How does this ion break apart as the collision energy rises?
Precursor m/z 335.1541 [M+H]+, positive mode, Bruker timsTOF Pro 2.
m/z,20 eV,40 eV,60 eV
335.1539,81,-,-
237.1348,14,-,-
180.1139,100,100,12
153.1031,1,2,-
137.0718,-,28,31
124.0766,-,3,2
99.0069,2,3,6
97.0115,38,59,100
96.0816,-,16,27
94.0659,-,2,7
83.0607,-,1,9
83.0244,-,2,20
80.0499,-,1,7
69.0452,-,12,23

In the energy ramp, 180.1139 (C9H14N3O+) starts as the base peak and 97.0115 (C5H5S+) ends as it.
FRAGMENTS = 237.1348 C11H17N4O2+; 180.1139 C9H14N3O+; 137.0718 C7H9N2O+; 97.0115 C5H5S+; 96.0816 C6H10N+; 83.0244 C3H3N2O+; 69.0452 C3H5N2+
FORMULA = C16H22N4O2S
SMILES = Cc1noc(C2CCN(CC(=O)N(C)Cc3cccs3)CC2)n1
NAME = N-methyl-2-[4-(3-methyl-1,2,4-oxadiazol-5-yl)piperidin-1-yl]-N-[(thiophen-2-yl)methyl]acetamide
